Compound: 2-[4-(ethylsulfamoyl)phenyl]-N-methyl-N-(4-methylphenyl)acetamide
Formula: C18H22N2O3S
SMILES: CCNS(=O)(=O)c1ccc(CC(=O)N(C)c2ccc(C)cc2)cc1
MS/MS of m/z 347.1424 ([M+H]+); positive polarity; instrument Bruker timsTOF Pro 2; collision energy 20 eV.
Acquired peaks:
120.0816:42 132.0818:8 210.1282:4 234.0323:14 236.0280:4 238.1234:28 240.1371:3 266.1282:2 302.0851:15 304.1009:3 347.1433:100
